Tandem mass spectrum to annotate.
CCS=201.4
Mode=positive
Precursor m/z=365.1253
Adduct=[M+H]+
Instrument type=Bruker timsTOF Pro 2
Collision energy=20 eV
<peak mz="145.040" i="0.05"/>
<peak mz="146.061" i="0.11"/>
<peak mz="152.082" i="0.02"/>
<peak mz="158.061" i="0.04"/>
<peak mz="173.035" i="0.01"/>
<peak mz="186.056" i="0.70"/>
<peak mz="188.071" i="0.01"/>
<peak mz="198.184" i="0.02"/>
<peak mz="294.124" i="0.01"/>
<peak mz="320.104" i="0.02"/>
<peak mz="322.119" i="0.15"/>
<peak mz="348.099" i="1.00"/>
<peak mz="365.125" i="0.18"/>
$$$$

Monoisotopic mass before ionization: 364.1172. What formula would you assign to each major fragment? 348.099 C19H14N3O4+; 322.119 C18H16N3O3+; 186.056 C11H8NO2+; 146.061 C9H8NO+; 145.040 C8H5N2O+. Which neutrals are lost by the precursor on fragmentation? H3N (ammonia) to 348.099; CHNO (isocyanic acid) to 322.119. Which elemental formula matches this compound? C19H16N4O4. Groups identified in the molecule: amide, urea, benzene ring. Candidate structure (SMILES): NC(=O)Nc1cccc(NC(=O)c2cc(-c3ccc4c(c3)CCO4)no2)c1.
